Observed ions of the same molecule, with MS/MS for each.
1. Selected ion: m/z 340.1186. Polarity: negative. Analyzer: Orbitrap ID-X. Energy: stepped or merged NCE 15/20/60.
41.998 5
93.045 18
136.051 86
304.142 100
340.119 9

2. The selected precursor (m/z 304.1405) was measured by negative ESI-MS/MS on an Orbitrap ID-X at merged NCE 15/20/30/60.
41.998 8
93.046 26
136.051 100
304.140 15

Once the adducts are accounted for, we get 305.1492 from 340.1186 as [M+Cl]-, 305.1478 from 304.1405 as [M-H]-.
- Determine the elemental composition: C14H19N5O3
- Fragment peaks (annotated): from the [M-H]- precursor, 136.051 C6H6N3O-; 93.046 C5H5N2-; 41.998 CNO-
- In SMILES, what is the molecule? CCC(=O)N1CCC(NC(=O)Nc2ccc(C(N)=O)nc2)C1
- Which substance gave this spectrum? 5-{[(1-propanoylpyrrolidin-3-yl)carbamoyl]amino}pyridine-2-carboxamide
